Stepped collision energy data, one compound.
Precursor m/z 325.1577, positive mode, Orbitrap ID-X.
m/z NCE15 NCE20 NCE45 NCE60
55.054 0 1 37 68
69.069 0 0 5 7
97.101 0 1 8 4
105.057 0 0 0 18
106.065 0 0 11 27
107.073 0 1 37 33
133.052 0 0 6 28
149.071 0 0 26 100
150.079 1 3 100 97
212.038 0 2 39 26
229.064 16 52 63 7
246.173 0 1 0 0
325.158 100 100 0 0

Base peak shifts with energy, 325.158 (C16H25N2O3S+) first, then 149.071 (C8H9N2O+) at the top of the ramp.
Which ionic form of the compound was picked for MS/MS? [M+H]+. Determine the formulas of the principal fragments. 229.064 C9H13N2O3S+, 212.038 C9H10NO3S+, 150.079 C8H10N2O+, 149.071 C8H9N2O+, 133.052 C8H7NO+, 107.073 C7H9N+, 106.065 C7H8N+, 105.057 C7H7N+. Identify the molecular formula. C16H24N2O3S. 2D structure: CN(c1ccc(C(=O)NC2CCCCCC2)cc1)S(C)(=O)=O.
